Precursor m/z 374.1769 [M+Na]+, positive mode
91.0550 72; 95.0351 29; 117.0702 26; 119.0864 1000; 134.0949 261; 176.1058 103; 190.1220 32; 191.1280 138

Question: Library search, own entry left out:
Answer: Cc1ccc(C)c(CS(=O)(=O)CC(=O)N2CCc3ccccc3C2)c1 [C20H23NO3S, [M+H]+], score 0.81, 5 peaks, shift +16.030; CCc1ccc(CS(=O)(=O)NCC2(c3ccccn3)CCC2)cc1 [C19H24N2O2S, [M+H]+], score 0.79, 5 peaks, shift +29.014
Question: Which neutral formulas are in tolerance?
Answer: C19H29NO3S (+2.5 ppm), C16H28ClF2N3O (-3.5 ppm), C14H27F2N5OS (-7.9 ppm), C15H31ClN3O2P (+9.8 ppm); 32 CHNOPSFCl formulas within 10 ppm
Question: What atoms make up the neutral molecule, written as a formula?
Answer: C19H29NO3S
Question: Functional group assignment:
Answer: amide, sulfone, benzene ring
Question: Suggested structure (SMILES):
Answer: C1CC(C)CCC1NC(=O)C(C)S(=O)(=O)Cc1cc(C)ccc1C
Question: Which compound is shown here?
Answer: 2-[(2,5-dimethylphenyl)methanesulfonyl]-N-(4-methylcyclohexyl)propanamide
Question: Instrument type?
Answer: Bruker timsTOF Pro 2
Question: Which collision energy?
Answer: 40 eV
Question: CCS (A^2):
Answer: 196.3
